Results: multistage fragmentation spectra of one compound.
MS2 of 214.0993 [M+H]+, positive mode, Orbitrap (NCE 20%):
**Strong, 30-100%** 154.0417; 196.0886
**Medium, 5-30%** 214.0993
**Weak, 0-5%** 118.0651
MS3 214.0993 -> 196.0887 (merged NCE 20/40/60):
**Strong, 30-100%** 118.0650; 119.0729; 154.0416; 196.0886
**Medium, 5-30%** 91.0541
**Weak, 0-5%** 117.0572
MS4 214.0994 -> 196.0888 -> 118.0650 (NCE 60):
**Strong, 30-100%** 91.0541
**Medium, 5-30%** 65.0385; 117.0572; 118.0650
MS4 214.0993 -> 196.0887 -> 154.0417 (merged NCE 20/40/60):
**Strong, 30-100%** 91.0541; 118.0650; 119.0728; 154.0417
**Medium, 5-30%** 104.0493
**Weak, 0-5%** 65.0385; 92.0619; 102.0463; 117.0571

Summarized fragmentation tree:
C11H17ClNO+ -(H2O)-> C11H15ClN+ -(C3H7Cl)-> C8H8N+
C11H17ClNO+ -(H2O)-> C11H15ClN+ -(C3H6)-> C8H9ClN+
What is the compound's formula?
C11H16ClNO
Can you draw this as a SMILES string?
CC(C)NCC(O)c1ccccc1Cl
State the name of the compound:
Clorprenaline
